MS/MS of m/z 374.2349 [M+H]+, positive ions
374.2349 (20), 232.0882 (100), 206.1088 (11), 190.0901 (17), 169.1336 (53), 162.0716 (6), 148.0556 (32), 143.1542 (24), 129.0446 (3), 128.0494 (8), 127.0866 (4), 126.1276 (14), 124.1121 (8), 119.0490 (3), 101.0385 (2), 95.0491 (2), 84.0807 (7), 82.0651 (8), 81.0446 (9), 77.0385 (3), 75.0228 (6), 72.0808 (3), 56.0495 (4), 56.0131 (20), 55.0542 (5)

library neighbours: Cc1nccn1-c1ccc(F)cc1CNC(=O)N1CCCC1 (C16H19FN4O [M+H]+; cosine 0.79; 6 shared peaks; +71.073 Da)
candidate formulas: C20H28FN5O (-0.4 ppm), C19H35NO4S (-2.8 ppm), C19H32FNO5 (+3.1 ppm); 15 CHNOPSFCl formulas within 5 ppm
formula: C20H28FN5O
rdbe: 9
smiles: c1cn(-c2ccc(CNC(=O)NCC3CCN(CCC)C3)cc2F)c(C)n1
instrument: Orbitrap ID-X, MSn scans merged into one pseudo-MS2
collision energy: NCE 20/30/40/60 merged
